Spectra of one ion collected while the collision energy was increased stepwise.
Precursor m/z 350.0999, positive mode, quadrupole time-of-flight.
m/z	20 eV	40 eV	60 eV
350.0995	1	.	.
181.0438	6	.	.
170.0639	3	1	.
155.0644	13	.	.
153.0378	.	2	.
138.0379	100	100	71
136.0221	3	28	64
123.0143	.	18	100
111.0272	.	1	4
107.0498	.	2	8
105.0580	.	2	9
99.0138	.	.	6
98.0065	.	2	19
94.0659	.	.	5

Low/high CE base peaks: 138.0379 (C7H8NS+) / 123.0143 (C6H5NS+).
Question: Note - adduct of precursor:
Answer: [M+H]+
Question: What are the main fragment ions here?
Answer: 155.0644 C7H11N2S+, 138.0379 C7H8NS+, 136.0221 C7H6NS+, 123.0143 C6H5NS+, 98.0065 C4H4NS+
Question: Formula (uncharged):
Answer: C16H19N3O2S2
Question: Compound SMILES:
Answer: CS(=O)c1ccc(CNC(=O)NC(c2nccs2)C2CC2)cc1
Question: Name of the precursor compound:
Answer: 3-[cyclopropyl(1,3-thiazol-2-yl)methyl]-1-[(4-methanesulfinylphenyl)methyl]urea
